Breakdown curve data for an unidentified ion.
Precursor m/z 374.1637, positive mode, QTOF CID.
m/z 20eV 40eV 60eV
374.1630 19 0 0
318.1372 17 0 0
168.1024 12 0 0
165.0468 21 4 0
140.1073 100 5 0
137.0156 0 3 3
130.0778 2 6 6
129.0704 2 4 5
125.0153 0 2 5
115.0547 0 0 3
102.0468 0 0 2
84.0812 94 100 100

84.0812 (C5H10N+) becomes the base peak at high energy, while 140.1073 (C8H14NO+) holds that role at low energy.
- Precursor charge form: [M+H]+
- Which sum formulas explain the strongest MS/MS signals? 318.1372 C17H21ClN3O+, 165.0468 C10H10Cl+, 140.1073 C8H14NO+, 84.0812 C5H10N+
- Formula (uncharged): C20H24ClN3O2
- Report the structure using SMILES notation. CCC(=O)N1CCCCC1c1nc(C2(c3cccc(Cl)c3)CCC2)no1
- What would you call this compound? 1-(2-{3-[1-(3-chlorophenyl)cyclobutyl]-1,2,4-oxadiazol-5-yl}piperidin-1-yl)propan-1-one
